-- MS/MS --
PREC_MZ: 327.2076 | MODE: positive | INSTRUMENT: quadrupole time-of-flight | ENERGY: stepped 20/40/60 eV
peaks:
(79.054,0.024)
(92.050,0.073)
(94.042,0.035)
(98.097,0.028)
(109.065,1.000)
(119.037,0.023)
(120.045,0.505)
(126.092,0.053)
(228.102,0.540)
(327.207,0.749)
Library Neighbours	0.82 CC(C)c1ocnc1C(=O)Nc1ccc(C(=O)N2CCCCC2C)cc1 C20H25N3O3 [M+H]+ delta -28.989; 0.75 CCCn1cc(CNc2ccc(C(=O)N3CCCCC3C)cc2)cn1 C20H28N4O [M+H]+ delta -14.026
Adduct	[M+H]+
Neutral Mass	326.1994
Formula	C20H26N2O2
Fragments	228.102 C14H14NO2+; 126.092 C7H12NO+; 120.045 C7H6NO+; 109.065 C7H9O+; 92.050 C6H6N+
Smiles	CCc1ccc(CNc2ccc(C(=O)N3CCCCC3C)cc2)o1
